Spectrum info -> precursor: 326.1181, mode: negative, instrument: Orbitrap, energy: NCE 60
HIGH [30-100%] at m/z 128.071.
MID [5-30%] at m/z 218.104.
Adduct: [M-H]-
Neutral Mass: 327.1253
Formula: C14H21N3O4S
Smiles: c1cc(NS(=O)(=O)N(C)C)cc(OC(=O)N2CCCCC2)c1
Name: 3-((Dimethylsulfamoyl)amino)phenyl piperidine-1-carboxylate
